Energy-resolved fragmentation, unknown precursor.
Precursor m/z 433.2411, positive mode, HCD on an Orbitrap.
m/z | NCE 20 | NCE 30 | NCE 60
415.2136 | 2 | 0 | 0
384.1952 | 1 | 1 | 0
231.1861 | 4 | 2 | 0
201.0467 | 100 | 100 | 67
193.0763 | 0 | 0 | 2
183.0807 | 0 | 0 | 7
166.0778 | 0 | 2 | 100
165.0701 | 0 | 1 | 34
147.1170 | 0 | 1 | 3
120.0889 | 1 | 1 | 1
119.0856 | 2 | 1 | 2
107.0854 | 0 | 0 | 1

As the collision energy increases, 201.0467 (C13H10Cl+) gives way to 166.0778 (C13H10+) as the dominant ion.
{"adduct": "[M+H]+", "fragments": "201.0467 C13H10Cl+, 166.0778 C13H10+, 165.0701 C13H9+", "formula": "C28H33ClN2", "class": "Diphenylmethanes", "smiles": "c1cc(C(C)(C)C)ccc1CN1CCN(C(c2ccccc2)c2ccc(Cl)cc2)CC1", "name": "Buclizine"}
